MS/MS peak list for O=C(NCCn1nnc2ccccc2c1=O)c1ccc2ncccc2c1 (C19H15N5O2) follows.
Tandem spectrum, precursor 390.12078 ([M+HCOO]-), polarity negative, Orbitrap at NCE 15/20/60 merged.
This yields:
(41.99804, 2); (44.99766, 100); (90.03423, 13); (118.02914, 17); (146.03529, 75); (344.11523, 25)
